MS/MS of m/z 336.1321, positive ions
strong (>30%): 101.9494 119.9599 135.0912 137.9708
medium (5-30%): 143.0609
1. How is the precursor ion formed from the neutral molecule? [M+Na]+
2. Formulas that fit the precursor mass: C17H19N3O3 (+0.8 ppm), C15H21F2N3S (+1.5 ppm), C14H20FN3O4 (-2.9 ppm), C13H23F3NO2P (+3.3 ppm), C12H20ClN7O (+3.5 ppm); 18 CHNOPSFCl formulas within 5 ppm
3. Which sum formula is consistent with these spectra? C17H19N3O3
4. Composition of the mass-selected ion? C17H19N3NaO3+
5. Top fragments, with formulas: 143.0609 C9H7N2+; 135.0912 C8H11N2+
6. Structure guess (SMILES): C(CNC(=O)c1ccccn1)CNC(=O)c1ccccc1OC
7. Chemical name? N-[3-(o-anisoylamino)propyl]picolinamide
8. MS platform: Orbitrap ID-X
9. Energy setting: 60% (normalized)
